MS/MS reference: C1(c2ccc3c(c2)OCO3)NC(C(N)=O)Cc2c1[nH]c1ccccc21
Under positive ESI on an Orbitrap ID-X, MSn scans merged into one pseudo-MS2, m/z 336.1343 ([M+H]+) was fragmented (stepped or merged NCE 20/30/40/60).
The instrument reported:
30-100%: m/z 206.0966 [C15H12N+], 264.1019 [C17H14NO2+], 336.1341 [C19H18N3O3+]
5-30%: m/z 73.0396 [C2H5N2O+], 130.0651 [C9H8N+], 135.0441 [C8H7O2+], 144.0808 [C10H10N+], 150.0549 [C8H8NO2+], 187.0866 [C11H11N2O+], 191.0730 [C14H9N+], 204.0809 [C15H10N+], 205.0888 [C15H11N+], 234.0916 [C16H12NO+], 250.0863 [C16H12NO2+], 274.0868 [C18H12NO2+], 291.1132 [C18H15N2O2+], 319.1077 [C19H15N2O3+]
0-5%: m/z 164.0707 [C9H10NO2+], 180.0810, 290.0815 [C18H12NO3+]
